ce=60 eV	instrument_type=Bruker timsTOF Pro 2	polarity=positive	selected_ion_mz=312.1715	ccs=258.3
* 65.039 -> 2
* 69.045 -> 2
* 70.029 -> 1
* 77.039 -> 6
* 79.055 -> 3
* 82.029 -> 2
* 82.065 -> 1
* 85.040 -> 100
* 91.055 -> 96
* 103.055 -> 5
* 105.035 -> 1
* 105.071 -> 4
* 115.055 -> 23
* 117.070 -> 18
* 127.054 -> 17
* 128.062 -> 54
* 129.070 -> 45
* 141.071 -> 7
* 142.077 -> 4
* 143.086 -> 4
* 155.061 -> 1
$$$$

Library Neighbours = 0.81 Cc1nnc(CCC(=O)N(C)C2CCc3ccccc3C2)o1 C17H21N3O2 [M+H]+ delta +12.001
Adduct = [M+H]+
Formula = C18H21N3O2
Fragments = 141.071 C11H9+; 129.070 C10H9+; 128.062 C10H8+; 127.054 C10H7+; 117.070 C9H9+; 115.055 C9H7+; 91.055 C7H7+; 85.040 C3H5N2O+
Smiles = C1CCCC12CN(C(=O)Nc1conc1C)C2c1ccccc1
